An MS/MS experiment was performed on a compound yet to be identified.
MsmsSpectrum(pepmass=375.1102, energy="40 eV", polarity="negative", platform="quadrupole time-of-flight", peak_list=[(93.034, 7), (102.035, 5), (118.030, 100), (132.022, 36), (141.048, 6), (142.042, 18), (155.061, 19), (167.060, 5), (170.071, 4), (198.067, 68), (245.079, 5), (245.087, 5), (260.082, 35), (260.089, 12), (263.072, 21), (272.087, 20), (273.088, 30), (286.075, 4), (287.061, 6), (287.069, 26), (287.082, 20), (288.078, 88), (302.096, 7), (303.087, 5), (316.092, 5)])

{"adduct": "[M-H]-", "neutral_mass": "376.1172", "precursor_ion": "C20H15N4O4-", "fragments": "288.078 C17H10N3O2-; 272.087 C17H10N3O-; 93.034 C6H5O-", "formula": "C20H16N4O4", "rdbe": "15", "groups": "carboxylic acid; methoxy; benzene ring; pyrimidine", "smiles": "COc1ccc(-c2nn3c(CCC(=O)O)nc4ccccc4c3nc2=O)cc1"}
